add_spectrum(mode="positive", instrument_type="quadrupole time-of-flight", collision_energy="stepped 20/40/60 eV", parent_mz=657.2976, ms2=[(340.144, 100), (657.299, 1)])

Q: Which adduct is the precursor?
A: [2M+Na]+
Q: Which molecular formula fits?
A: C17H20FN3O2
Q: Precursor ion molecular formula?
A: C34H40F2N6NaO4+
Q: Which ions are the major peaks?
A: 340.144 C17H20FN3NaO2+
